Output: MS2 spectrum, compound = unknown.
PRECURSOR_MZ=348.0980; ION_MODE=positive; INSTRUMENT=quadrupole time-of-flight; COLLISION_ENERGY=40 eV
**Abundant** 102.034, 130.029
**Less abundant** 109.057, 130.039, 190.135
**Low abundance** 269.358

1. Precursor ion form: [M+Na]+
2. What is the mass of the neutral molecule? 325.1081
3. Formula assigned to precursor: C16H20ClNNaO4+
4. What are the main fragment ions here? 130.029 C8H4NO+; 102.034 C7H4N+
5. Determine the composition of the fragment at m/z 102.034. C7H4N+
6. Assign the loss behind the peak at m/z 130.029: C8H16ClNaO3
7. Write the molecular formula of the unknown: C16H20ClNO4
8. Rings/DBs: 7
9. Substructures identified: carboxylic acid, amide, benzene ring, aryl chloride
10. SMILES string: Cc1cc(C(=O)NCC(C(=O)O)C2CCOCC2)ccc1Cl
